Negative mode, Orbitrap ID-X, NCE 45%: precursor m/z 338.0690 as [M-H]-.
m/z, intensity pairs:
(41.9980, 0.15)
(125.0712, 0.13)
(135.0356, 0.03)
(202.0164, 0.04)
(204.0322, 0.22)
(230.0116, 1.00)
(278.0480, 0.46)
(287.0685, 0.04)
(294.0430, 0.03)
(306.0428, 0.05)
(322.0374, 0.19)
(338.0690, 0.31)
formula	C18H14ClN3O2
name	N-[2-(4-chlorophenyl)pyrimidin-5-yl]-2-methoxybenzamide
smiles	COc1ccccc1C(=O)Nc1cnc(-c2ccc(Cl)cc2)nc1
